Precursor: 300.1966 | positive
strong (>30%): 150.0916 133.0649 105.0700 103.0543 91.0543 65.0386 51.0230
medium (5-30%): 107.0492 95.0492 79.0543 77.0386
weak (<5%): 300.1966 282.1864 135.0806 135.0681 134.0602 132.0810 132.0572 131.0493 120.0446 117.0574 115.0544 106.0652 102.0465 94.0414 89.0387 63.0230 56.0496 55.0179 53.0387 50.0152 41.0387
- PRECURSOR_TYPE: [M+H]+
- Chemical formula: C19H25NO2
- Indicative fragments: 91.0543 = benzyl/tropylium; 77.0386 = phenyl
- Annotated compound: Lopac-N-153
- Output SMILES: CC(CCc1ccccc1)NC(C)C(O)c1ccc(O)cc1
- Which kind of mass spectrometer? Orbitrap ID-X, MSn scans merged into one pseudo-MS2
- CE: NCE 20/30/40/60 merged
